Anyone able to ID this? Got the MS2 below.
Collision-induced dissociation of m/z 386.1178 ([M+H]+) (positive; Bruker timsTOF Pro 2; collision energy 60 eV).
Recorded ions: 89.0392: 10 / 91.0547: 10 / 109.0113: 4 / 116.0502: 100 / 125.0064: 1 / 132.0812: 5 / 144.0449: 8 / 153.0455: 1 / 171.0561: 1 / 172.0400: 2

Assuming [M+H]+, subtracting the adduct gives 386.1178 - 1.0073 = 385.1105 Da for the neutral.
Within 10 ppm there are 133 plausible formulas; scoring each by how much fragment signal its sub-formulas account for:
C12H19N9O2S2 +0.5 ppm, 100%
C16H20FN3O5S -0.6 ppm, 100%
C14H14F3N7O3 -1.3 ppm, 100%
C17H13F2N7O2 +1.7 ppm, 100%
C19H19N3O4S +2.3 ppm, 100%
Spectrum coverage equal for C19H19N3O4S and C12H19N9O2S2. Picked C19H19N3O4S, +2.3 ppm, RDBE 12.
Diagnostic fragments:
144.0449 C9H6NO+, loss of C10H14N2O3S
116.0502 C8H6N+, loss of C11H14N2O4S
109.0113 C6H5S+, loss of C13H15N3O4
91.0547 C7H7+, loss of C12H13N3O4S; benzyl/tropylium
89.0392 C7H5+, loss of C12H15N3O4S
Assign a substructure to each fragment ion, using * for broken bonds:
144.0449 *c1cc(O)nc2ccccc12
91.0547 *Cc1ccccc1*
89.0392 *Cc1ccccc1*
Taken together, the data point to CN(C)S(=O)(=O)c1ccccc1CNC(=O)c1cc(O)nc2ccccc12 (C19H19N3O4S).
